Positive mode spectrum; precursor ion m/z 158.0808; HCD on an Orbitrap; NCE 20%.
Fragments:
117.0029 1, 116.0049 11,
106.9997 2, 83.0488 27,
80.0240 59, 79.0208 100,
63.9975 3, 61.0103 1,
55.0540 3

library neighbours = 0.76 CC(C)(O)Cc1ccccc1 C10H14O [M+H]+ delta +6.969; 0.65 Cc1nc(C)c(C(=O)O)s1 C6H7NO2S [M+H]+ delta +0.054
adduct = [M+H]+
candidate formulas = C7H11NO3 (-2.4 ppm)
formula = C7H11NO3
